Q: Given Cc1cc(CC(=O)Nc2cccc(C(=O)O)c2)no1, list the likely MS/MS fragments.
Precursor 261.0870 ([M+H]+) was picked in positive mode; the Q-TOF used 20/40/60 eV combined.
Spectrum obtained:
[90.0337,3] = C6H4N+, [92.0500,33] = C6H6N+, [94.0662,3] = C6H8N+,
[96.0449,68] = C5H6NO+, [114.0559,2], [120.0448,86] = C7H6NO+,
[124.0399,47] = C6H6NO2+, [138.0554,21] = C7H8NO2+, [146.0242,8] = C8H4NO2+,
[243.0772,100] = C13H11N2O3+, [261.0873,4] = C13H13N2O4+
CCS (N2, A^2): 161.0
